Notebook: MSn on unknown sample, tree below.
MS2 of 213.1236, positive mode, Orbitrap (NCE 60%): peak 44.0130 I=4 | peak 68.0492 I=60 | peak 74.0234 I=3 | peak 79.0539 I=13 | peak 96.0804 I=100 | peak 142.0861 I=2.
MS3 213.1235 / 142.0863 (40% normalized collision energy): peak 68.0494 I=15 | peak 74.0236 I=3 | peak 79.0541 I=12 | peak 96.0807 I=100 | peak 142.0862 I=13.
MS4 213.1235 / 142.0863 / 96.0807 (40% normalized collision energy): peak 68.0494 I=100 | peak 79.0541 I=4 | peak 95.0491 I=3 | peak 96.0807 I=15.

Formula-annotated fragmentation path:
C10H17N2O3+, minus C3H5NO gives C7H12NO2+, minus CH2O2 gives C6H10N+
- Adduct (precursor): [M+H]+
- Anyone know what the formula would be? C10H16N2O3
- Translate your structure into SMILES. CCNC(=O)N1C2CCC(C2)C1C(=O)O
